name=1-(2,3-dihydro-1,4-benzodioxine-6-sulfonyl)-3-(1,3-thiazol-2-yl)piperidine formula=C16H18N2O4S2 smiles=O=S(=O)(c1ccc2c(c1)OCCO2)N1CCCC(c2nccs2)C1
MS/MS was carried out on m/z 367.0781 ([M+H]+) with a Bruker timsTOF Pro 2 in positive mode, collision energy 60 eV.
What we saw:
strong (>30%): 107.0131 [C6H3O2+] 135.0446 [C8H7O2+]
medium (5-30%): 77.0395 [C6H5+] 79.0187 [C5H3O+] 82.0659 [C5H8N+] 112.0221 [C5H6NS+] 138.0377 [C7H8NS+] 151.0396
weak (<5%): 68.0505 [C4H6N+] 83.0742 [C5H9N+] 86.0067 [C3H4NS+] 123.0142 [C6H5NS+] 125.0296 [C6H7NS+] 136.0222 [C7H6NS+] 139.0363 163.0508 167.0644 [C8H11N2S+]
